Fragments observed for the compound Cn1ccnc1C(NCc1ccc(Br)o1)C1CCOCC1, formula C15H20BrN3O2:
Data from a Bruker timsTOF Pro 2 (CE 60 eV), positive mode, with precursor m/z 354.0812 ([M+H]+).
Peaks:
83.061 [276] <C4H7N2+>
95.061 [258] <C5H7N2+>
96.069 [191] <C5H8N2+>
130.950 [534] <C4H4Br+>
133.077 [358] <C8H9N2+>
134.085 [311] <C8H10N2+>
147.093 [467] <C9H11N2+>
149.108 [999] <C9H13N2+>
CCS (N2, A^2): 168.6
